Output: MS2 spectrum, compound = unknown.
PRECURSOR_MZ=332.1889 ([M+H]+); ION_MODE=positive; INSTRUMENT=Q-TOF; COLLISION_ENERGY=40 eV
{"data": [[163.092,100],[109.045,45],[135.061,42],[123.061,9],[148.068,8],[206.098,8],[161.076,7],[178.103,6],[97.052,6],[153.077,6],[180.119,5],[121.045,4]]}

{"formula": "C17H22FN5O", "smiles": "c1(C2CC(C)CN2C(=O)NCc2cn(CC)nn2)cccc(F)c1"}
